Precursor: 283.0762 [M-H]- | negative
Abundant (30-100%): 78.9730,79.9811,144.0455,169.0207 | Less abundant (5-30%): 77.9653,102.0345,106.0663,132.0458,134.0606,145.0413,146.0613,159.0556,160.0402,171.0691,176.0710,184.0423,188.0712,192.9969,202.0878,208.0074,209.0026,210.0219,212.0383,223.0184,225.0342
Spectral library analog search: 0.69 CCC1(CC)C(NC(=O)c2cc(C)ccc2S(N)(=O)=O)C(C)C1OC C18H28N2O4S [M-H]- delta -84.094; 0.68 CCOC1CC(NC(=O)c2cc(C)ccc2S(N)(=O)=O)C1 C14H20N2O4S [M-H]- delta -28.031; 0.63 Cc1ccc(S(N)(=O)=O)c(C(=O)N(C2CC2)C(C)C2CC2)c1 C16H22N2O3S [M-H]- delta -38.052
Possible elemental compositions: C12H16N2O4S (+1.4 ppm), C14H17ClO4 (+6.8 ppm), C14H14F2O4 (-8.9 ppm), C12H13FN2O5 (+9.2 ppm); 43 CHNOPSFCl formulas within 10 ppm
Composition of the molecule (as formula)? C12H16N2O4S
What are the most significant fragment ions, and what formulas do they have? 188.0712 C11H10NO2-; 169.0207 C7H7NO2S-; 144.0455 C9H6NO-; 79.9811 H2NO2S-; 78.9730 HNO2S-
Structure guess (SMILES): CC1(O)CN(C(=O)c2cccc(S(N)(=O)=O)c2C)C1
Instrument: Bruker timsTOF Pro 2
Collision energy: 40 eV
CCS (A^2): 167.4
